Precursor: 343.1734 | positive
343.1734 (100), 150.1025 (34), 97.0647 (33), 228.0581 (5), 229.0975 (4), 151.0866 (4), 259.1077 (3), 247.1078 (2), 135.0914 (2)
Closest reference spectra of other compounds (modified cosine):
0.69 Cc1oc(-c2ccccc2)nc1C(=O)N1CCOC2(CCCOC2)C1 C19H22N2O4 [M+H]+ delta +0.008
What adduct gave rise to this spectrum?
[M+H]+
Monoisotopic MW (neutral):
342.1667
Predicted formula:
C16H21F3N4O
Main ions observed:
97.0647 C6H9O+
Proposed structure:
Cc1nc(NC(=O)C2CCCN(CC(F)(F)F)C2)cc(C2CC2)n1
Instrument:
Orbitrap ID-X
CE:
NCE 20%
